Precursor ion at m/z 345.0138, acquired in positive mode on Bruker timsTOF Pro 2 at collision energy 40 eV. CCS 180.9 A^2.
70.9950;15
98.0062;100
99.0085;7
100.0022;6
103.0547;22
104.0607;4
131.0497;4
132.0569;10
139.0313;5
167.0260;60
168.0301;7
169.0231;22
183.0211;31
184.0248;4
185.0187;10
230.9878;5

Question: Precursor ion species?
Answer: [M+H]+
Question: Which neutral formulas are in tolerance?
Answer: C13H13ClN2O3S2 (+2.6 ppm), C11H9F5N2OS2 (-3.3 ppm), C14H6ClFN6S (+5.2 ppm); 144 CHNOPSFCl formulas within 10 ppm
Question: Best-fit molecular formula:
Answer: C13H13ClN2O3S2
Question: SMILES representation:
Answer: CC1Cc2cc(S(=O)(=O)NCc3cscn3)cc(Cl)c2O1
